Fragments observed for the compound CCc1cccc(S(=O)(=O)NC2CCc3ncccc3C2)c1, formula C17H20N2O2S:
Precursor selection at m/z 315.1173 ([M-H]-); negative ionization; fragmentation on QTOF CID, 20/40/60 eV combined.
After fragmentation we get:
315.118 999 C17H19N2O2S-
184.044 626 C8H10NO2S-
120.081 164 C8H10N-
169.033 106 C8H9O2S-
210.059 31 C10H12NO2S-
79.981 26 H2NO2S-
CCS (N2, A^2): 177.5
